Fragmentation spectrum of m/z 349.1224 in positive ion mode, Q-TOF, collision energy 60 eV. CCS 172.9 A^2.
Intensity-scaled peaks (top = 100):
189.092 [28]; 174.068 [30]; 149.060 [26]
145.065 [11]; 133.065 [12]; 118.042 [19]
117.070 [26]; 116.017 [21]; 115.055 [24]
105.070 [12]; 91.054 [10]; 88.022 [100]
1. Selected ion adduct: [M+H]+
2. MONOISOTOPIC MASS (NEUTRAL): 348.1144
3. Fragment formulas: 189.092 C12H13O2+, 174.068 C11H10O2+, 149.060 C9H9O2+, 118.042 C8H6O+, 117.070 C9H9+, 116.017 C4H6NOS+, 115.055 C9H7+, 88.022 C3H6NS+
4. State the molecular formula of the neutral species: C17H20N2O4S
5. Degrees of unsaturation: 9
6. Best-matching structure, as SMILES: O=C1CSCN1CC(=O)N1CCCC1c1cccc2c1OCCO2
